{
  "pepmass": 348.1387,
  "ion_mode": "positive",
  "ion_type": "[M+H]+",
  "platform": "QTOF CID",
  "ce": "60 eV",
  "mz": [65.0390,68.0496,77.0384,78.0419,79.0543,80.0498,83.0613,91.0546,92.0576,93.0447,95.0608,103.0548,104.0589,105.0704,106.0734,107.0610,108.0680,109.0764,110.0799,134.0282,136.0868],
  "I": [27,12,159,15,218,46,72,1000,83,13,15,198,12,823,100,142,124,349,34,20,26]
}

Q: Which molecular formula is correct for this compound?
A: C17H21N3O3S
Q: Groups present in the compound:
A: amide, benzene ring, pyrazole
Q: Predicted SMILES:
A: Cn1cc(C2CS(=O)(=O)CCN2C(=O)CCc2ccccc2)cn1
